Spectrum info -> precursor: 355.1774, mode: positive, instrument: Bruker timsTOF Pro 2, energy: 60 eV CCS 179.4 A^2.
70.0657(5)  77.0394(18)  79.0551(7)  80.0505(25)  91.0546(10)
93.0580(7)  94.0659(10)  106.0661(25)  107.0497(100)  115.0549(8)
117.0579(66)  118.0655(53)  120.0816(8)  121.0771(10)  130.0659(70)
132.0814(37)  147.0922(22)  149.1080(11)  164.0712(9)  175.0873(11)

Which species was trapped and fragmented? [M+H]+
What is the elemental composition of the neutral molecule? C19H22N4O3
Give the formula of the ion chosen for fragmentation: C19H23N4O3+
What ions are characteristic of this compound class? 77.0394 = phenyl
Anyone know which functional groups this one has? amide, urea, benzene ring, pyridine, pyrrolidine
Report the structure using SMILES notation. NC(=O)COc1cccc(CNC(=O)N2CCCC2c2cccnc2)c1
